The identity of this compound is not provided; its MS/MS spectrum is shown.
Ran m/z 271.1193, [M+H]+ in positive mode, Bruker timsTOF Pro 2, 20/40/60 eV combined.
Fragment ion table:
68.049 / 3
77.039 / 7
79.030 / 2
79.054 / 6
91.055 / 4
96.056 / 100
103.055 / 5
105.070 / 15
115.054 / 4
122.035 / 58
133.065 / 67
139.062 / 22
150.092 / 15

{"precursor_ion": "C14H15N4O2+", "diagnostic_ions": "91.055 = benzyl/tropylium, 77.039 = phenyl", "formula": "C14H14N4O2", "rdbe": "10", "groups": "alcohol, urea, benzene ring", "smiles": "O=C(Nc1cccnn1)NC1c2ccccc2CC1O"}
